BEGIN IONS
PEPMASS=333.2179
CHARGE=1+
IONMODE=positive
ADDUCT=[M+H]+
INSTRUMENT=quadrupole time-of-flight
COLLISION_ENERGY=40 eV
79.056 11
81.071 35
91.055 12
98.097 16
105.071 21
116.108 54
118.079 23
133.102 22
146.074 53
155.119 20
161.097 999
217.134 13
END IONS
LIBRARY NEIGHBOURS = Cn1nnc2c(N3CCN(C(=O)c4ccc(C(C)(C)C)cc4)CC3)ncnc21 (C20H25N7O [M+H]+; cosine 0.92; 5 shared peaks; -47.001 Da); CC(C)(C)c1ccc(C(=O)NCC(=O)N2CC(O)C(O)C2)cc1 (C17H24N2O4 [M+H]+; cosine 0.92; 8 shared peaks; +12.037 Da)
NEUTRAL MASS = 332.2100
FORMULA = C19H28N2O3
SMILES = c1(C(C)(C)C)ccc(C(=O)NCC(=O)NC2CCCC2CO)cc1
